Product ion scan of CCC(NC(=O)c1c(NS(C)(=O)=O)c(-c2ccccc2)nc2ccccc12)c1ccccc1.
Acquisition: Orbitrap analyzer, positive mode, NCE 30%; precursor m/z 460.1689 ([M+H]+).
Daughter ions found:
   mass/charge         height            Ion
--------------------------------------------
       119.085           0.15         C9H11+
       220.100           0.43
       235.087           0.12
       248.095           0.12     C16H12N2O+
       325.065           1.00
       460.171           0.12   C26H26N3O3S+
